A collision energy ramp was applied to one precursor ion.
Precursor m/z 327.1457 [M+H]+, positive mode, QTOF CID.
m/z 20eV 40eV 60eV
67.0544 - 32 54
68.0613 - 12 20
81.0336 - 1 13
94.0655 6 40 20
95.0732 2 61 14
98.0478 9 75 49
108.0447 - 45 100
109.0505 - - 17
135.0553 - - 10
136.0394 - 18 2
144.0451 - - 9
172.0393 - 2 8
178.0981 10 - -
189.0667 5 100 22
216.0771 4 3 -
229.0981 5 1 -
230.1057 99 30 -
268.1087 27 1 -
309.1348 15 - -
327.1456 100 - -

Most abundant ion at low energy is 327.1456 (C17H19N4O3+); at high energy it is 108.0447 (C6H6NO+).
1. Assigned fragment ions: 309.1348 C17H17N4O2+, 268.1087 C15H14N3O2+, 230.1057 C13H14N2O2+, 189.0667 C10H9N2O2+, 136.0394 C7H6NO2+, 108.0447 C6H6NO+, 98.0478 C4H6N2O+, 95.0732 C6H9N+
2. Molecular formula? C17H18N4O3
3. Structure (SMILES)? Cc1nnc(COc2ccc(NC(=O)C3(C#N)CCCC3)cc2)o1
